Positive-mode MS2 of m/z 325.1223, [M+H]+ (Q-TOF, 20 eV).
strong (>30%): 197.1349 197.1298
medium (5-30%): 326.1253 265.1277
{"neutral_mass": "324.1144", "formula": "C15H20N2O4S", "groups": "carboxylic acid; nitrile; sulfonamide; benzene ring", "smiles": "O=C(O)CC(CC(C)(C)C)NS(=O)(=O)c1ccc(C#N)cc1", "name": "3-(4-cyanobenzenesulfonamido)-5,5-dimethylhexanoic acid"}
